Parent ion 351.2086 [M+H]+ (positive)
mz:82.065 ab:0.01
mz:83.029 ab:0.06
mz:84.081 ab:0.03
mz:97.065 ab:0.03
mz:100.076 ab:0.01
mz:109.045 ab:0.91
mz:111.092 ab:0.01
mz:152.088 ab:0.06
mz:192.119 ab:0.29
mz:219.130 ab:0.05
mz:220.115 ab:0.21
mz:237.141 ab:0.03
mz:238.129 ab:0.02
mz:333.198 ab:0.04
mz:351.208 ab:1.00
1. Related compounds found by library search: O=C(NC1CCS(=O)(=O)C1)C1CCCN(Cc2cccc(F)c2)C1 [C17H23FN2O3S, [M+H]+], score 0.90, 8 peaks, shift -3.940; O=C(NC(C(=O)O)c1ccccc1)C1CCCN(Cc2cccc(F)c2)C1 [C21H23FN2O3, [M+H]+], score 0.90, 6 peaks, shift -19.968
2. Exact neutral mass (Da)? 350.2006
3. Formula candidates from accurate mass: C19H27FN2O3 (+2.1 ppm), C9H25F3N8O3 (+3.3 ppm), C17H24F2N6 (-4.9 ppm), C24H27FO (-9.3 ppm), C15H23FN8O (+9.8 ppm); 34 CHNOPSFCl formulas within 10 ppm
4. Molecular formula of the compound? C19H27FN2O3
5. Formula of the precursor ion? C19H28FN2O3+
6. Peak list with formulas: 220.115 C13H15FNO+, 219.130 C13H16FN2+, 192.119 C12H15FN+, 152.088 C9H11FN+, 109.045 C7H6F+
7. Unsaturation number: 7
8. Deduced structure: O=C(NC1(CO)CCOCC1)C1CCCN(Cc2cccc(F)c2)C1
9. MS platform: Bruker timsTOF Pro 2
10. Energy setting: 20/40/60 eV combined
11. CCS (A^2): 184.8
